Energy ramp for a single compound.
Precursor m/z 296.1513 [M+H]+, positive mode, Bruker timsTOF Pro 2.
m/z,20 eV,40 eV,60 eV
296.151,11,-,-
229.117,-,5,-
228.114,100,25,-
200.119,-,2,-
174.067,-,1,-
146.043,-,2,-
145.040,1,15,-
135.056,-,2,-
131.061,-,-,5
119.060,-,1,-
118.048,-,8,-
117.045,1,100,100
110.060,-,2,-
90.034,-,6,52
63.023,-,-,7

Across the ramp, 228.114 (C13H14N3O+) is the base peak at the low end and 117.045 (C7H5N2+) at the high end.
FRAGMENTS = 228.114 C13H14N3O+; 145.040 C8H5N2O+; 117.045 C7H5N2+; 90.034 C6H4N+
FORMULA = C16H17N5O
SMILES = Cc1nc(C(=O)N2CCCC2Cn2cccn2)ccc1C#N
